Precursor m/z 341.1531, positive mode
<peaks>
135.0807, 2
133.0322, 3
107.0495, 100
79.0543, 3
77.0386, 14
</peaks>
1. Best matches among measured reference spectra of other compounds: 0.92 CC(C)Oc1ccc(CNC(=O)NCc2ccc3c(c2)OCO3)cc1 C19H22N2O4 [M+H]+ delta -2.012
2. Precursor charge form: [M+H]+
3. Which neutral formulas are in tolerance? C16H24N2O4S (+0.4 ppm), C10H25N6O3PS (+3.5 ppm), C17H25O5P (+5.5 ppm); 57 CHNOPSFCl formulas within 10 ppm
4. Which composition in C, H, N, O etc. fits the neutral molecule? C16H24N2O4S
5. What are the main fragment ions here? 107.0495 C7H7O+, 79.0543 C6H7+, 77.0386 C6H5+
6. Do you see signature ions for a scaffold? 107.0495 = hydroxybenzyl, 77.0386 = phenyl
7. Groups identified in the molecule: sulfone; urea; benzene ring
8. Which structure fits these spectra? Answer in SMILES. CCOc1ccc(CN(C)C(=O)NCC2CCS(=O)(=O)C2)cc1
9. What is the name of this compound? 3-[(1,1-dioxo-1lambda6-thiolan-3-yl)methyl]-1-[(4-ethoxyphenyl)methyl]-1-methylurea
10. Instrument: Bruker timsTOF Pro 2
11. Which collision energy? 60 eV
12. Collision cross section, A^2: 180.9
